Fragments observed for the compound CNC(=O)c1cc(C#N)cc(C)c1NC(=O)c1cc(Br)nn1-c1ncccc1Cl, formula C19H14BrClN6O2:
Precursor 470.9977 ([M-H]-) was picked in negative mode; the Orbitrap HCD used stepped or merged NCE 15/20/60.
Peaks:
| Ion m/z | int | Ion |
| ---: | ---: | ---: |
| 78.918 | 50 | Br- |
| 144.940 | 14 | C3H2BrN2- |
| 157.040 | 9 | C9H5N2O- |
| 201.962 | 100 |  |
| 214.062 | 10 | C11H8N3O2- |
| 341.998 | 3 | C14H9BrN5O- |
| 377.998 | 4 | C17H9BrN5O- |
| 435.020 | 7 | C19H12BrN6O2- |
| 470.996 | 8 | C19H13BrClN6O2- |
